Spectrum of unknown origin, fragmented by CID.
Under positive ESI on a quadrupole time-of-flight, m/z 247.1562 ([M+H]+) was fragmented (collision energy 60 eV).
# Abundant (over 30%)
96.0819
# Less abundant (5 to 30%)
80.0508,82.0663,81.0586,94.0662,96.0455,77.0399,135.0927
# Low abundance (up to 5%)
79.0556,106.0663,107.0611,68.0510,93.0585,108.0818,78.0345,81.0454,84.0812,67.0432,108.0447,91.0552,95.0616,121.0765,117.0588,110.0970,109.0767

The [M+H]+ assignment implies a neutral mass of 247.1562 - 1.0073 = 246.1489 Da.
Within 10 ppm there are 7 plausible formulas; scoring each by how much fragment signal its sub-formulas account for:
C10H19FN4O2 -1.1 ppm, 88%
C11H23N2O2P -3.2 ppm, 88%
C13H18N4O +3.5 ppm, 100%
C12H23ClN2O -3.9 ppm, 62%
Top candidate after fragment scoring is C13H18N4O at +3.5 ppm with RDBE 7.
Fragment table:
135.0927 C8H11N2+, loss of C5H8N2O
96.0819 C6H10N+, loss of C7H9N3O
96.0455 C5H6NO+, loss of C8H13N3
94.0662 C6H8N+, loss of C7H11N3O
82.0663 C5H8N+, loss of C8H11N3O
81.0586 C5H7N+, loss of C8H12N3O
80.0508 C5H6N+, loss of C8H13N3O
79.0556 C6H7+, loss of C7H12N4O
77.0399 C6H5+, loss of C7H14N4O
So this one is 5-methyl-3-({2-[(1H-pyrazol-1-yl)methyl]pyrrolidin-1-yl}methyl)-1,2-oxazole, C13H18N4O, with SMILES Cc1cc(CN2CCCC2Cn2cccn2)no1.
Heads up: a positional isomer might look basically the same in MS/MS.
